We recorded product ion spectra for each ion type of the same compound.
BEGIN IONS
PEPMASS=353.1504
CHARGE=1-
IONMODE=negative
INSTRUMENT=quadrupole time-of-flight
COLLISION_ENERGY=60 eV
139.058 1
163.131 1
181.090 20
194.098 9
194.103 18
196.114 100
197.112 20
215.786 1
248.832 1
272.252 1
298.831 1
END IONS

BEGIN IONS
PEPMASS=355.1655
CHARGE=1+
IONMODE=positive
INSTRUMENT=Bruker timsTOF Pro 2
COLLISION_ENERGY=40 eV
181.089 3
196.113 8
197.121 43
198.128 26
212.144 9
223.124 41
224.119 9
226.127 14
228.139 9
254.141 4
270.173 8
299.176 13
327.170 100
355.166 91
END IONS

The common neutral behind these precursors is 354.1577 from 353.1504 as [M-H]-, 354.1582 from 355.1655 as [M+H]+.
Which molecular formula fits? C20H22N2O4
Can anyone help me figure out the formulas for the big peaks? from the [M-H]- precursor, 196.114 C14H14N-; 194.098 C14H12N-; 181.090 C13H11N-
Connectivity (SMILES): Cc1cc(C)c2nc(C3CC3)cc(C(=O)N3CCOC(C(=O)O)C3)c2c1
